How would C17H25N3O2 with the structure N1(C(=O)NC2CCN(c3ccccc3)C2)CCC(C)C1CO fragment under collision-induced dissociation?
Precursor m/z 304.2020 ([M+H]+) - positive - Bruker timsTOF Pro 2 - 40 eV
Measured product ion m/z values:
79.055 5
81.070 21
82.066 4
98.097 10
99.081 15
104.050 10
106.065 5
112.076 4
114.092 7
116.107 38
118.066 6
142.087 9
144.081 17
146.097 100
161.071 17
189.103 66
